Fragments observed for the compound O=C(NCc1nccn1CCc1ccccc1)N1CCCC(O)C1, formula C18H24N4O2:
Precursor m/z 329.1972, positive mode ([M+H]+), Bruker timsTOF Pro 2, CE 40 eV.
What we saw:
105.0703 100
185.1082 49
228.1139 43
103.0549 4
102.0919 4
79.0548 3
84.0814 3
77.0393 3
